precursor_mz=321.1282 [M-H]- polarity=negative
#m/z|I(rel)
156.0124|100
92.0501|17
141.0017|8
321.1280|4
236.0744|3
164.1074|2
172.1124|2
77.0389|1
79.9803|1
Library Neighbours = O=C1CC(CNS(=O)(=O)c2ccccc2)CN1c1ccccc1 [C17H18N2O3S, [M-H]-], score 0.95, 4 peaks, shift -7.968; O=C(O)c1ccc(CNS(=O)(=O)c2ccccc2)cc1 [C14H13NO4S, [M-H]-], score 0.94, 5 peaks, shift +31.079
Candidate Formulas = C16H22N2O3S (+1.1 ppm), C12H22N2O8 (-6.6 ppm), C9H22F3N4O3P (-8.3 ppm); 45 CHNOPSFCl formulas within 10 ppm
Formula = C16H22N2O3S
Precursor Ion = C16H21N2O3S-
Fragments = 156.0124 C6H6NO2S-; 141.0017 C6H5O2S-; 92.0501 C6H6N-
Rdbe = 7
Smiles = C=CCNC(=O)C1(NS(=O)(=O)c2ccccc2)CCCCC1
Name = 1-benzenesulfonamido-N-(prop-2-en-1-yl)cyclohexane-1-carboxamide
Instrument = Bruker timsTOF Pro 2
Collision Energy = 40 eV
Ccs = 174.8
